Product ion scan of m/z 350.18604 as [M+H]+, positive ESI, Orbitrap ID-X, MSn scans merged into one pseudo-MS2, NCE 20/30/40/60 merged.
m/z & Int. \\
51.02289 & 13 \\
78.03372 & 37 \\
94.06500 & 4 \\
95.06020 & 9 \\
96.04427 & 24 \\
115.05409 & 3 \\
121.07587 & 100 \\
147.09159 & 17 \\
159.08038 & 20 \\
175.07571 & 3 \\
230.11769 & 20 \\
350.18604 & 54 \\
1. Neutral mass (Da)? 349.1790
2. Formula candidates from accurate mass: C21H23N3O2 (-0.8 ppm), C13H27N5O4S (+1.1 ppm), C16H24ClN7 (+1.7 ppm); 19 CHNOPSFCl formulas within 5 ppm
3. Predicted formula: C21H23N3O2
4. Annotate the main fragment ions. 159.08038 C11H11O+; 121.07587 C7H9N2+; 78.03372 C5H4N+
5. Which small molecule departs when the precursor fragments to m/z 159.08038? C10H13N3O
6. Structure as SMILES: c1(CN2CCN(c3ccccn3)CC2)cc(=O)oc2cc(C)cc(C)c12
